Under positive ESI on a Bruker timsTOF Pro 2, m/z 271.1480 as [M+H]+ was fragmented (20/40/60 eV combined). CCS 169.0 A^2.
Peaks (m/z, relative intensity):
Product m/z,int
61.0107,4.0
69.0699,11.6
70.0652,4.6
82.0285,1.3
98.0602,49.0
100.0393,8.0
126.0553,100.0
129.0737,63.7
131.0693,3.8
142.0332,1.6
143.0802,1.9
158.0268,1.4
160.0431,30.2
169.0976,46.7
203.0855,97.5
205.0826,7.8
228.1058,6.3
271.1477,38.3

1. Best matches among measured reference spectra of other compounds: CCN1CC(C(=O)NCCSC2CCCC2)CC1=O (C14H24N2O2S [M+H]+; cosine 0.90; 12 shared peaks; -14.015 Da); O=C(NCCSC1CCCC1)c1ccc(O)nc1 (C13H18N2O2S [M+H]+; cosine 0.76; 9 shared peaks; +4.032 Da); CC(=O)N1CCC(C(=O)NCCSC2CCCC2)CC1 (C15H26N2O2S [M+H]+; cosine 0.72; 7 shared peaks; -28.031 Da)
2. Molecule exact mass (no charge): 270.1402
3. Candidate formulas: C21H18 (-0.5 ppm), C13H22N2O2S (+1.9 ppm), C8H17F3N6O (-3.2 ppm), C15H20F2O2 (-8.9 ppm); 16 CHNOPSFCl formulas within 10 ppm
4. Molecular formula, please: C13H22N2O2S
5. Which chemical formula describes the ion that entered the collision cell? C13H23N2O2S+
6. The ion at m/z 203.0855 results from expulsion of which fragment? C5H8
7. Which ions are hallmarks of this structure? 70.0652 = pyrrolinium (proline/pyrrolidine immonium)
8. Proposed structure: CN1CC(C(=O)NCCSC2CCCC2)CC1=O
9. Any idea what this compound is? N-[2-(cyclopentylsulfanyl)ethyl]-1-methyl-5-oxopyrrolidine-3-carboxamide
